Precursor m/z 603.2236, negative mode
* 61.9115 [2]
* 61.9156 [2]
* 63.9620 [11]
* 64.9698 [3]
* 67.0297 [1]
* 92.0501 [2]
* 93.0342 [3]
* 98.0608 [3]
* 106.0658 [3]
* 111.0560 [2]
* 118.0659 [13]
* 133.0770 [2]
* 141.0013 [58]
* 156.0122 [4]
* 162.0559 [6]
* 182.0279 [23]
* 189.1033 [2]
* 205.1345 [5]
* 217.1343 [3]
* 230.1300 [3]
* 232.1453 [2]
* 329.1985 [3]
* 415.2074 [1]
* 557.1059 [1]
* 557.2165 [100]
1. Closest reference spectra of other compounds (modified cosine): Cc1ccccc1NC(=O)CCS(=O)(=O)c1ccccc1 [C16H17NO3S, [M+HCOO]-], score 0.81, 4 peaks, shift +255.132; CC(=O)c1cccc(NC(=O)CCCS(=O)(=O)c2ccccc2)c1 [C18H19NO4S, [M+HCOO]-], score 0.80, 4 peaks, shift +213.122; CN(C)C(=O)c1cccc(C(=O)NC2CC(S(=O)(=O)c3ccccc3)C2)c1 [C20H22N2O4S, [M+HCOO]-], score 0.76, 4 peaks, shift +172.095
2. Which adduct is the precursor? [M+HCOO]-
3. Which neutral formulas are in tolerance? C18H35F5N6O6S (-0.9 ppm), C16H40FN6O10PS (+1.0 ppm), C26H34N6O6S (-1.2 ppm), C19H39F4N4O6PS (-1.8 ppm), C27H36F2O10 (-4.0 ppm); 256 CHNOPSFCl formulas within 5 ppm
4. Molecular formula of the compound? C26H34N6O6S
5. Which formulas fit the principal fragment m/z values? 557.2165 C26H33N6O6S-, 205.1345 C12H17N2O-, 182.0279 C8H8NO2S-, 162.0559 C9H8NO2-, 156.0122 C6H6NO2S-, 141.0013 C6H5O2S-, 118.0659 C8H8N-, 63.9620 O2S-
6. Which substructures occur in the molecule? carboxylic acid; amide; sulfonamide; guanidine; benzene ring; pyrrolidine
7. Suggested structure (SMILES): NC(N)=NCCCCC(=O)Nc1ccc(CC(NC(=O)C2CCCN2S(=O)(=O)c2ccccc2)C(=O)O)cc1
8. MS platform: Orbitrap ID-X
9. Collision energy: merged NCE 15/20/60
